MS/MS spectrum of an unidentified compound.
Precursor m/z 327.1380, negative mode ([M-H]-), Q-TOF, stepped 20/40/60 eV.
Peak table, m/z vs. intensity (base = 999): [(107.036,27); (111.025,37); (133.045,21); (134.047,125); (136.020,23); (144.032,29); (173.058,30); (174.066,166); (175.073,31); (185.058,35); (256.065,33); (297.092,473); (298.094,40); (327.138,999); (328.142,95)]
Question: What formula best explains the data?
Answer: C16H17FN6O
Question: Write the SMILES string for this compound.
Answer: COc1ccc(C(C)Nc2ncnc(-n3cccn3)c2N)cc1F
